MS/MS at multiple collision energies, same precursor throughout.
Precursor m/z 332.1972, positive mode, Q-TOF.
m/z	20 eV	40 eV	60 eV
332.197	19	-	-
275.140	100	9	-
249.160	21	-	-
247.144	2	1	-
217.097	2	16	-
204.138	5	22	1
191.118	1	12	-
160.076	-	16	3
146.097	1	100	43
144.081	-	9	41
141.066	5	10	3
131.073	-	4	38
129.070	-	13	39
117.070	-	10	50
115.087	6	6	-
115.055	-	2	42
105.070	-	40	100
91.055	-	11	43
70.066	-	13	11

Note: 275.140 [C15H19N2O3+] is the top peak at low CE, replaced by 105.070 [C8H9+] once the energy is high.
1. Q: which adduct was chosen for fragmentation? [M+H]+
2. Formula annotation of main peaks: 275.140 C15H19N2O3+, 249.160 C14H21N2O2+, 217.097 C12H13N2O2+, 204.138 C13H18NO+, 191.118 C11H15N2O+, 160.076 C10H10NO+, 146.097 C10H12N+, 144.081 C10H10N+
3. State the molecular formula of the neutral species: C18H25N3O3
4. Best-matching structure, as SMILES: CC1COC(c2ccccc2)C(C)N1CC(=O)NC(=O)NC1CC1
5. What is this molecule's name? 3-cyclopropyl-1-[2-(3,5-dimethyl-2-phenylmorpholin-4-yl)acetyl]urea
